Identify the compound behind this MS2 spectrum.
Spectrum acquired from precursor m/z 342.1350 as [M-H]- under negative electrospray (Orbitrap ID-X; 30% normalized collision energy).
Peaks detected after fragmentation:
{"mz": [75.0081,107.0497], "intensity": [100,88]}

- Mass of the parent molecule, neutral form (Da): 343.1420
- Molecular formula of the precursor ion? C19H20NO5-
- Which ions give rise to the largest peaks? 107.0497 C7H7O-
- Calculated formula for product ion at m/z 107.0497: C7H7O-
- Determine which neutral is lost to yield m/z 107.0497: C12H13NO4
- Neutral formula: C19H21NO5
- Index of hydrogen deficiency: 10
- Functional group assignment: amide; alcohol; benzene ring
- Report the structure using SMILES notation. c1ccc(OCC(=O)NCC(C)(O)c2ccc3c(c2)OCO3)c(C)c1
